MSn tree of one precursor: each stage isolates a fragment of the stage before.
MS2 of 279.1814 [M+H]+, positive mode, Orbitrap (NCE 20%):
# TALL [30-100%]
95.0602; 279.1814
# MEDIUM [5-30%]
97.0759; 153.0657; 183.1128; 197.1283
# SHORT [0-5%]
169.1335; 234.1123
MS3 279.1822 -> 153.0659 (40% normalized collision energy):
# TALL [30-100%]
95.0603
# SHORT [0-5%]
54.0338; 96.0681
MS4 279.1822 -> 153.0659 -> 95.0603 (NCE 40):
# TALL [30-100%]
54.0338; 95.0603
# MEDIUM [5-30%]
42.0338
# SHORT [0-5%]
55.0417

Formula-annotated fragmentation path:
C14H23N4O2+ -(C7H14N2)-> C7H9N2O2+ -(C2H2O2)-> C5H7N2+
Q: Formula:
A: C14H22N4O2
Q: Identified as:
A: 2-[(1-methyl-1H-imidazol-2-yl)methoxy]-N-{octahydrocyclopenta[b]pyrrol-3a-yl}acetamide
Q: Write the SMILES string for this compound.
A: Cn1ccnc1COCC(=O)NC12CCCC1NCC2
